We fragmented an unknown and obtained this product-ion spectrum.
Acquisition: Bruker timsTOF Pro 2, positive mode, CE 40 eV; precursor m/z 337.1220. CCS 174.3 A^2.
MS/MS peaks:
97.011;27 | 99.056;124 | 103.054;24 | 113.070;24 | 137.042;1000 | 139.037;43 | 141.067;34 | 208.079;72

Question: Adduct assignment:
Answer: [M+H]+
Question: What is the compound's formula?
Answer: C16H20N2O4S
Question: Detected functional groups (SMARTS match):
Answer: ester; amide; lactam; methoxy; piperazine; thiophene
Question: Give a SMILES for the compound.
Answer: COC(=O)CC1C(=O)NCCN1C(=O)C1CCCc2sccc21
